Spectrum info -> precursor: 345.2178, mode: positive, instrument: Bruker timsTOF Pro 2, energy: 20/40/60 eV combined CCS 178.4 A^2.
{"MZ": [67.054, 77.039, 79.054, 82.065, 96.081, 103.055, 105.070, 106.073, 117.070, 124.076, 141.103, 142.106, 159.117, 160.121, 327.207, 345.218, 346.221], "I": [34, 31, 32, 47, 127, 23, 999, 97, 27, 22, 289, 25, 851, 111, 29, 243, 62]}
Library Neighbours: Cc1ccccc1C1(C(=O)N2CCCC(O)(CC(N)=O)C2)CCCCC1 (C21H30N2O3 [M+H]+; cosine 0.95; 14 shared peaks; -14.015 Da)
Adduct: [M+H]+
Candidate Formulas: C20H28N2O3 (+1.5 ppm), C17H32ClF3O (+3.3 ppm), C14H30F2N2O5 (-5.1 ppm), C20H31ClF2 (+6.6 ppm); 27 CHNOPSFCl formulas within 10 ppm
Formula: C20H28N2O3
Rdbe: 8
Smiles: Cc1ccccc1C1(C(=O)N2CCCC(O)(CC(N)=O)C2)CCCC1
